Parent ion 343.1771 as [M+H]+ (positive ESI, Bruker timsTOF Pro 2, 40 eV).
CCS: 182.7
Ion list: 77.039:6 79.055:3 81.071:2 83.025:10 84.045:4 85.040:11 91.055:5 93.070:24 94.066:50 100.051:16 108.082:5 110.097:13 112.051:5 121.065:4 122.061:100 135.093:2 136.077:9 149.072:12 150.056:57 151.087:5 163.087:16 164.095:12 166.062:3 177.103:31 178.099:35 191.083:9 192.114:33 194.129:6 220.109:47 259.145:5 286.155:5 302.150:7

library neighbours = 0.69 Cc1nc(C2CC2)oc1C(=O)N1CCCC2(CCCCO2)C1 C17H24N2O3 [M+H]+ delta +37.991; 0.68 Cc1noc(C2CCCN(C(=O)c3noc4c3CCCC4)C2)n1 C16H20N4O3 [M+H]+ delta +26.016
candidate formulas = C18H22N4O3 (+1.8 ppm), C10H26N6O5S (+3.8 ppm), C14H30O7S (-4.1 ppm), C12H24F2N4O5 (-4.8 ppm), C16H19FN8 (-5.4 ppm); 48 CHNOPSFCl formulas within 10 ppm
formula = C18H22N4O3
fragments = 220.109 C11H14N3O2+, 192.114 C10H14N3O+, 178.099 C9H12N3O+, 177.103 C10H13N2O+, 150.056 C8H8NO2+, 122.061 C7H8NO+, 94.066 C6H8N+, 93.070 C7H9+
groups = amide; pyrrolidine
smiles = Cc1nnc(C23CCCC2CN(C(=O)c2oc(C4CC4)nc2C)C3)o1
